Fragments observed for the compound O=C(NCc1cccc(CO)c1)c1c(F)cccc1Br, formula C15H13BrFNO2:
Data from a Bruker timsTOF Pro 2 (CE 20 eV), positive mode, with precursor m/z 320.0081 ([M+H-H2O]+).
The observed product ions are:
200.936 100 C7H3BrFO+
320.009 40 C15H12BrFNO+
277.002 15
198.083 5
CCS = 166.6
